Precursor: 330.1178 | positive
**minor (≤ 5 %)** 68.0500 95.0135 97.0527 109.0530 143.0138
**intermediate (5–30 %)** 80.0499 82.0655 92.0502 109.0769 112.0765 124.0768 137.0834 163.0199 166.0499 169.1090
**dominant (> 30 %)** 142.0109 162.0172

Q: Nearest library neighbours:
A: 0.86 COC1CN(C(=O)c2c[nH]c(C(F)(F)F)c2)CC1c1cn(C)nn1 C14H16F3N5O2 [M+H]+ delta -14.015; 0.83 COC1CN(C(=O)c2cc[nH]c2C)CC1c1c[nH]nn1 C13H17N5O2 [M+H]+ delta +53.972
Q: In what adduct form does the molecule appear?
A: [M+H]+
Q: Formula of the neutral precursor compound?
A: C13H14F3N5O2
Q: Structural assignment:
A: O(C)C1CN(C(=O)c2c[nH]c(C(F)(F)F)c2)CC1c1c[nH]nn1
Q: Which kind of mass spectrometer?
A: Bruker timsTOF Pro 2
Q: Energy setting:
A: 40 eV
Q: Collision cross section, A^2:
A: 172.4
